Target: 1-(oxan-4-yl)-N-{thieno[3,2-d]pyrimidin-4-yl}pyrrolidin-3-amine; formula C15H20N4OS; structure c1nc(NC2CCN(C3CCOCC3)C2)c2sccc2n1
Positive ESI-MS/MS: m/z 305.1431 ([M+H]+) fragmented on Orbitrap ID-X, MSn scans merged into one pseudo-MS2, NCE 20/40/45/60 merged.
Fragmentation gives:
LOW ABUNDANCE, <5%:
154.1223 [C9H16NO+], 152.0274 [C6H6N3S+], 151.0324, 135.0010 [C6H3N2S+], 84.0804 [C5H10N+], 67.0539 [C5H7+]
LESS ABUNDANT, 5-30%:
221.0855 [C10H13N4S+], 192.0588 [C9H10N3S+], 110.0962 [C7H12N+], 82.0648 [C5H8N+], 70.0648 [C4H8N+], 55.0540 [C4H7+], 42.0338 [C2H4N+]
ABUNDANT, >30%:
305.1429 [C15H21N4OS+], 204.0589 [C10H10N3S+], 176.0276 [C8H6N3S+]
